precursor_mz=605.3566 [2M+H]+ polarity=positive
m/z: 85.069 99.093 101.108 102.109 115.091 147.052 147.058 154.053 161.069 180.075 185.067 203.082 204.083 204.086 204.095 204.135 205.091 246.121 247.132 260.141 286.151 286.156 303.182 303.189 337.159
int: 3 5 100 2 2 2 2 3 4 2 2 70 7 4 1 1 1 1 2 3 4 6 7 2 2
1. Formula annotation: C16H22N4O2
2. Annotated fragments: 303.182 C16H23N4O2+; 286.156 C16H20N3O2+; 203.082 C11H11N2O2+; 101.108 C5H13N2+; 99.093 C5H11N2+
3. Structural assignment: CC1CNCCN1C(=O)CCCc1ccc2[nH]c(=O)[nH]c2c1
4. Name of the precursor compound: 5-[4-(2-methylpiperazin-1-yl)-4-oxobutyl]-2,3-dihydro-1H-1,3-benzodiazol-2-one
5. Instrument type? Bruker timsTOF Pro 2
6. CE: 60 eV
7. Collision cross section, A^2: 238.8
